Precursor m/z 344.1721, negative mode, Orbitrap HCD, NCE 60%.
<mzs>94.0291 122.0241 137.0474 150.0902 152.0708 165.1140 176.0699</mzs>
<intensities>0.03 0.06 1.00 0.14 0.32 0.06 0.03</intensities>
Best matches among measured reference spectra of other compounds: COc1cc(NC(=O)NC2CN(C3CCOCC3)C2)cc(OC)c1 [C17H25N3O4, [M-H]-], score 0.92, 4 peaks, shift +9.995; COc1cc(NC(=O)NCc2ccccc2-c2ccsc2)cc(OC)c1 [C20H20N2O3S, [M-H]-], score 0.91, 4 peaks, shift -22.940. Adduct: [M-H]-. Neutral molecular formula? C17H23N5O3. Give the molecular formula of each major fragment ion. 165.1140 C8H13N4-; 152.0708 C8H10NO2-; 150.0902 C7H10N4-. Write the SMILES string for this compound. COc1cc(NC(=O)Nc2c(C)nc(N(C)C)nc2C)cc(OC)c1.
